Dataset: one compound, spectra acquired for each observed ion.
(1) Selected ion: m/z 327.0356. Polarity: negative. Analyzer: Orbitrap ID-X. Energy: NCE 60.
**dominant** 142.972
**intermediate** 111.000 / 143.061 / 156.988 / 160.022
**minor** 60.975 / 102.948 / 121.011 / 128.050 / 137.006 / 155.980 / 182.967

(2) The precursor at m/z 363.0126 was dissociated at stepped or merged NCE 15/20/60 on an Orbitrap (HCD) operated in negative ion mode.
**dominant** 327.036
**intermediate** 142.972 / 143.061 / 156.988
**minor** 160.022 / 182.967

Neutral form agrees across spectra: 328.0429 from 327.0356 as [M-H]-; 328.0432 from 363.0126 as [M+Cl]-.
Question: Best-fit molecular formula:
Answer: C17H13ClN2OS
Question: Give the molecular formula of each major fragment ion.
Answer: from the [M+Cl]- precursor, 327.036 C17H12ClN2OS-, 182.967 C8H4ClOS-, 156.988 C7H6ClS-, 143.061 C9H7N2-, 142.972 C6H4ClS-
Question: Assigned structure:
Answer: c1cc(Cl)ccc1SCC(=O)Nc1cccc2ncccc12
